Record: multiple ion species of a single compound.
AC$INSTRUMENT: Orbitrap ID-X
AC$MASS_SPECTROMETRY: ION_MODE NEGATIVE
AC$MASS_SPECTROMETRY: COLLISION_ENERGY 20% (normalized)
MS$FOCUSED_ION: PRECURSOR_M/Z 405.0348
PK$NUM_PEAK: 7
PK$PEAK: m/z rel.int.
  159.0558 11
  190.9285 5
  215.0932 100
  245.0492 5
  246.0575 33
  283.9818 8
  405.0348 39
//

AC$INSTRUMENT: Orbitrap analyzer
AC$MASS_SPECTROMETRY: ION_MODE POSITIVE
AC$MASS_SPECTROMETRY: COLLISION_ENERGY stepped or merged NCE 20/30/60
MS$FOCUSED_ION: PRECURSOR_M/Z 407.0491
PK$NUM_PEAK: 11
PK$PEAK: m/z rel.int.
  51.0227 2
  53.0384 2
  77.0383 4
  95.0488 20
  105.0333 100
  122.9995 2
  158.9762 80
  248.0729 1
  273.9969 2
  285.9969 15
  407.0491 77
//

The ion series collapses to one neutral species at 406.0421 from 405.0348 as [M-H]-; 406.0418 from 407.0491 as [M+H]+.
Molecular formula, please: C18H16Cl2N4OS
Q: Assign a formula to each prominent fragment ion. from the [M-H]- precursor, 283.9818 C11H8Cl2N3S-, 215.0932 C11H11N4O-
Best-matching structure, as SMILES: Cn1c(CNC(=O)c2ccccc2)nnc1SCc1ccc(Cl)c(Cl)c1
